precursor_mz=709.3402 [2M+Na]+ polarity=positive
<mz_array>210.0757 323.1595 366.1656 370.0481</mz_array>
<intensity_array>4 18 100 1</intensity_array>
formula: C16H21N7O2
precursor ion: C32H42N14NaO4+
fragments: 366.1656 C16H21N7NaO2+, 323.1595 C15H20N6NaO+
groups: urea, pyrazole, pyrimidine
smiles: C(CCC)C(NC(N)=O)c1nc(-c2cnn3c(C)cc(C)nc23)no1
instrument: Bruker timsTOF Pro 2
collision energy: stepped 20/40/60 eV
ccs: 254.3
